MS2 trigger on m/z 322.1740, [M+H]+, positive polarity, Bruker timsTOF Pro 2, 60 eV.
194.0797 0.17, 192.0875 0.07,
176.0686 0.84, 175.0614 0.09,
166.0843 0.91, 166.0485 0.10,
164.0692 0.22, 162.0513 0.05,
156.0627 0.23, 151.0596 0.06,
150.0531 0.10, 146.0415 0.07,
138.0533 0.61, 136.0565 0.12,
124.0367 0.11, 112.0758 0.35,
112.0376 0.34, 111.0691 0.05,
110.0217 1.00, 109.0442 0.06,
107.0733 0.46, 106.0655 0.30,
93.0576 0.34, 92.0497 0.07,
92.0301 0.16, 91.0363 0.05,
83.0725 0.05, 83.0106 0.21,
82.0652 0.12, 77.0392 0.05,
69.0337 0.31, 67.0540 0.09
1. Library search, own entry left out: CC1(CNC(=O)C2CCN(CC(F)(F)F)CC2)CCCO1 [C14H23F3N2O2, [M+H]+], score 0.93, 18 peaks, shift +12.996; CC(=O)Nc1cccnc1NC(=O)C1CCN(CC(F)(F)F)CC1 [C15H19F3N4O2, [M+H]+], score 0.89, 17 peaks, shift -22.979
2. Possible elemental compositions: C14H22F3N3O2 (+1.0 ppm), C16H26ClF2NO (-1.2 ppm), C14H28ClN3OS (+8.0 ppm); 25 CHNOPSFCl formulas within 10 ppm
3. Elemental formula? C14H22F3N3O2
4. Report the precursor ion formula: C14H23F3N3O2+
5. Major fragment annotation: 176.0686 C8H9F3N+; 166.0843 C7H11F3N+; 138.0533 C5H7F3N+; 110.0217 C3H3F3N+; 107.0733 C7H9N+
6. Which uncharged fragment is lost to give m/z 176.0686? C6H14N2O2
7. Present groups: amide; tertiary amine; piperidine; trifluoromethyl
8. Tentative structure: O=C(NCCNC(=O)C1CCN(CC(F)(F)F)CC1)C1CC1
9. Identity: N-[2-(cyclopropylformamido)ethyl]-1-(2,2,2-trifluoroethyl)piperidine-4-carboxamide
